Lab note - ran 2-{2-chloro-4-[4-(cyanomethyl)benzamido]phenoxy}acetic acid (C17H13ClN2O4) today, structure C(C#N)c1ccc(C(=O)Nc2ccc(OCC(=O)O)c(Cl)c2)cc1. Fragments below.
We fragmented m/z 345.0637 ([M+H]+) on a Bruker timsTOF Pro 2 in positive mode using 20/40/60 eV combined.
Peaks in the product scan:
ms2 = [(89.0391,17,"C7H5+"),(116.0500,53,"C8H6N+"),(144.0454,100,"C9H6NO+"),(271.0631,3,"C15H12ClN2O+"),(299.0589,21,"C16H12ClN2O2+"),(345.0647,26,"C17H14ClN2O4+")]
